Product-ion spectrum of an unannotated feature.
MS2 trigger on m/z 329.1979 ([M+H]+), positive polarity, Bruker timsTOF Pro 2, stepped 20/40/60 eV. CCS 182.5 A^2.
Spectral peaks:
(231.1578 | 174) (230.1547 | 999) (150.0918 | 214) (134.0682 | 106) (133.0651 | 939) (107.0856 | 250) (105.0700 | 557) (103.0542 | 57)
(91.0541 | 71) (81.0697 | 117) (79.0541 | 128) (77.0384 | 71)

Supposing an [M+H]+ ion, M works out to 329.1979 - 1.0073 = 328.1906 Da.
Within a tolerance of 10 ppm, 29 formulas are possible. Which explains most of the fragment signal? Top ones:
C15H25FN4O3 -1.4 ppm, 73%
C18H24N4O2 +2.1 ppm, 92%
C16H29N2O3P -2.9 ppm, 68%
C13H25ClN8 +4.7 ppm, 92%
C11H21FN10O +6.8 ppm, 92%
NOTE: C18H24N4O2 and C13H25ClN8 tie on coverage -> reporting C18H24N4O2 (+2.1 ppm, RDBE 9)
Sub-formulas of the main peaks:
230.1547 C15H20NO+, loss of C3H5N3O
150.0918 C9H12NO+, loss of C9H13N3O
133.0651 C9H9O+, loss of C9H16N4O
107.0856 C8H11+, loss of C10H14N4O2
105.0700 C8H9+, loss of C10H16N4O2
81.0697 C6H9+, loss of C12H16N4O2
79.0541 C6H7+, loss of C12H18N4O2
Name: N-[(1S,2R)-2-[4-(hydroxymethyl)-1H-1,2,3-triazol-1-yl]cyclohexyl]-2,3-dimethylbenzamide; Formula: C18H24N4O2; SMILES: Cc1cccc(C(=O)NC2CCCCC2n2cc(CO)nn2)c1C
